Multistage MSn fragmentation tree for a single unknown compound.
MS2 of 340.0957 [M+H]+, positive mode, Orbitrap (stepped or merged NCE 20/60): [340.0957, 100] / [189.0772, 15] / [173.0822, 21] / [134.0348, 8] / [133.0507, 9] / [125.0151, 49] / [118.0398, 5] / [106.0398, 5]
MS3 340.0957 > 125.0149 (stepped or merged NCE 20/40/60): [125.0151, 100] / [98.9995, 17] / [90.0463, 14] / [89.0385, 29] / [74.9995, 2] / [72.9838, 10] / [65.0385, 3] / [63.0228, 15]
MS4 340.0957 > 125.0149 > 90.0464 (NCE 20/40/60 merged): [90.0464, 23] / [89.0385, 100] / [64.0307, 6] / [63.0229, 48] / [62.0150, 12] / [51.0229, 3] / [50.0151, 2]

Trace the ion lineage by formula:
C17H15ClN5O+ -(C10H9N5O)-> C7H6Cl+ -(Cl)-> C7H6+
Question: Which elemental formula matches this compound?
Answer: C17H14ClN5O
Question: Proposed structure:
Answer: CCc1nnc2ccc(-c3noc(Cc4cccc(Cl)c4)n3)cn12
Question: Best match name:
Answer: 5-[(3-CHLOROPHENYL)METHYL]-3-{3-ETHYL-[1,2,4]TRIAZOLO[4,3-A]PYRIDIN-6-YL}-1,2,4-OXADIAZOLE
